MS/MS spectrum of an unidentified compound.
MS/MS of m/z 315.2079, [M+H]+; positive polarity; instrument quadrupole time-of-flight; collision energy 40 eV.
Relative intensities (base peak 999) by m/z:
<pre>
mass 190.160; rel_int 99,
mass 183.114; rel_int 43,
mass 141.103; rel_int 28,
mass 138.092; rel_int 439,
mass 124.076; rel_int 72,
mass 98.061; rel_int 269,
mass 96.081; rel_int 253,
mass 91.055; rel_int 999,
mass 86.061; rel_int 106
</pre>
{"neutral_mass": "314.1994", "precursor_ion": "C19H27N2O2+", "formula": "C19H26N2O2", "groups": "amide; benzene ring", "smiles": "Cc1noc(C)c1C(C)(C)C(=O)NC(C)CCc1ccccc1", "name": "2-(3,5-dimethyl-1,2-oxazol-4-yl)-2-methyl-N-(4-phenylbutan-2-yl)propanamide"}
